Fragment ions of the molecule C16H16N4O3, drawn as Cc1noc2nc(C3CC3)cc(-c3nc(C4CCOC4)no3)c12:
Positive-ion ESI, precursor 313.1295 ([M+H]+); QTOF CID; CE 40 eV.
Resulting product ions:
104.050 34
116.050 100
118.065 43
131.061 40 C8H7N2+
132.045 50
145.077 50 C9H9N2+
159.056 61 C9H7N2O+
173.071 31 C10H9N2O+
187.050 77
200.082 40
201.070 39
243.088 46 C12H11N4O2+
CCS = 176.6
